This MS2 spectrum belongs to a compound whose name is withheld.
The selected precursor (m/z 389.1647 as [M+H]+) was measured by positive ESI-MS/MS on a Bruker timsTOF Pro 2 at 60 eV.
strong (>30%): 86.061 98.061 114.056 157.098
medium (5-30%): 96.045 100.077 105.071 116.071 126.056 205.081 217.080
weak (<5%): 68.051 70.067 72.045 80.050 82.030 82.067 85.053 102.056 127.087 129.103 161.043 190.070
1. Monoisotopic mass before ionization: 388.1569
2. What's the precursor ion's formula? C19H25N4O3S+
3. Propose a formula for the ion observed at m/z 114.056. C5H8NO2+
4. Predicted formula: C19H24N4O3S
5. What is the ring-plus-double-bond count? 10
6. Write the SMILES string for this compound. c1nc(NC(=O)CN2CCOC(C(=O)NC)C2)sc1Cc1cccc(C)c1
